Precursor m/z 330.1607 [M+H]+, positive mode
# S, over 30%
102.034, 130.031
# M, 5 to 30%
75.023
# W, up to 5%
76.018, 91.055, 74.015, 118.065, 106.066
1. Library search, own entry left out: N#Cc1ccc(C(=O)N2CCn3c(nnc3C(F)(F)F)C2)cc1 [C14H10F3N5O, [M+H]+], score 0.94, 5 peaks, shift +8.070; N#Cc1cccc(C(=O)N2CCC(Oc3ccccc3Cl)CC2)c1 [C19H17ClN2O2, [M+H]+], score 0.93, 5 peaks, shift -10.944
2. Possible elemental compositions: C15H24ClF4N (+0.3 ppm), C21H19N3O (+1.9 ppm), C13H23N5O3S (+3.8 ppm), C16H19F4N3 (+5.8 ppm), C10H27N5O3S2 (-6.4 ppm); 40 CHNOPSFCl formulas within 10 ppm
3. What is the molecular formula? C21H19N3O
4. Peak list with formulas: 102.034 C7H4N+; 75.023 C6H3+
5. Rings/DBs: 14
6. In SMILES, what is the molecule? N#Cc1cccc(C(=O)N2CCC(c3cc4ccccc4[nH]3)CC2)c1
7. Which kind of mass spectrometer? Bruker timsTOF Pro 2
8. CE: 60 eV
9. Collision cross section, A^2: 177.3
